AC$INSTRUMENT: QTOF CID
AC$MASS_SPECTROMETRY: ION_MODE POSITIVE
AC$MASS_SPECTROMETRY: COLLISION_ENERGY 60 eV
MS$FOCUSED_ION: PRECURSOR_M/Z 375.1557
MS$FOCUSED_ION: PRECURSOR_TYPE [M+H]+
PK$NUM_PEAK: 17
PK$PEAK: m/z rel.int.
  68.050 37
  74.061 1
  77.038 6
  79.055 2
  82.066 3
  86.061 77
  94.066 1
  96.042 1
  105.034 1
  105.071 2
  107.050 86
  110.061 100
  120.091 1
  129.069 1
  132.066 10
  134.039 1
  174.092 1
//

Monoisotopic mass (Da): 374.1478
Identify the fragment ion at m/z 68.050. C4H6N+
What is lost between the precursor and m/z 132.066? C14H13NO3
Substructure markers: 107.050 = hydroxybenzyl; 77.038 = phenyl
Which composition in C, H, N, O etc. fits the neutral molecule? C19H22N2O6
Count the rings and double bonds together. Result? 10
Report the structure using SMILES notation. Cc1noc(C)c1COc1ccc(CC(=O)N2CCOC(C(=O)O)C2)cc1
